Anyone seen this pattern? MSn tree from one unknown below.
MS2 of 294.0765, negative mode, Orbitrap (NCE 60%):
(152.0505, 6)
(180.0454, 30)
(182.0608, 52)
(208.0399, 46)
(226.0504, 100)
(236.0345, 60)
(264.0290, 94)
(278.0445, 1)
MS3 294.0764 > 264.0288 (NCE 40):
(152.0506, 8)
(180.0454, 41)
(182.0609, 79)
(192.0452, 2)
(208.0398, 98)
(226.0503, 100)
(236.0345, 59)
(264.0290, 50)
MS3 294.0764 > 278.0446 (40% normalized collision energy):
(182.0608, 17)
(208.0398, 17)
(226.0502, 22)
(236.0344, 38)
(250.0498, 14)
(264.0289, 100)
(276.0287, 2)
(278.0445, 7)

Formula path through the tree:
C17H12NO4- -(C2H6)-> C15H6NO4-
C17H12NO4- -(CH4)-> C16H8NO4-
Adduct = [M-H]-
Formula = C17H13NO4
Class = Alkaloids and derivatives > Aristolactams
Smiles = COc1c(OC)c(O)c2c3c(cc4ccccc42)NC(=O)c13
Name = Piperolactam D
